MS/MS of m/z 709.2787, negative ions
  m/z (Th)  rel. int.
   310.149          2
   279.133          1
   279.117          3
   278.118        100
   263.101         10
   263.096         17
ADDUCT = [2M-H]-
NEUTRAL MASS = 355.1420
FORMULA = C20H21NO5
FRAGMENTS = 278.118 C18H16NO2-
SMILES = O=C(O)C1c2ccccc2CCN1C(=O)Cc1c(OC)cccc1OC
NAME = 2-[2-(2,6-dimethoxyphenyl)acetyl]-1,2,3,4-tetrahydroisoquinoline-1-carboxylic acid
INSTRUMENT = Bruker timsTOF Pro 2
COLLISION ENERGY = 40 eV
CCS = 252.9
